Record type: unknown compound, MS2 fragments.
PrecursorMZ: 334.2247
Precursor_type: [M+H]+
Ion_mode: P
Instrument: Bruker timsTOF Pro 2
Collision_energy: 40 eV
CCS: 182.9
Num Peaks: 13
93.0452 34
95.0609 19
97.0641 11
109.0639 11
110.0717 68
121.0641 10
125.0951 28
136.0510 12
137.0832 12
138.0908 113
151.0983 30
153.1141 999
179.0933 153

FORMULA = C17H27N5O2
SMILES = Cc1cc(NC(=O)NC(C2CC2)C2CCCCO2)c(N(C)C)nn1
